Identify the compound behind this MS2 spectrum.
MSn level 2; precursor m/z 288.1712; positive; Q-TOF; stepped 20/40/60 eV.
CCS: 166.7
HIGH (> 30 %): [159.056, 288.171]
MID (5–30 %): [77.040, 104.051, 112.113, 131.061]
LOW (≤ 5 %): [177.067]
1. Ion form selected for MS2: [M+H]+
2. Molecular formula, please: C16H21N3O2
3. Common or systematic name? [3-methyl-1-(5-methyl-2H-indazole-7-carbonyl)piperidin-3-yl]methanol
4. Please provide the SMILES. Cc1cc(C(=O)N2CCCC(C)(CO)C2)c2n[nH]cc2c1
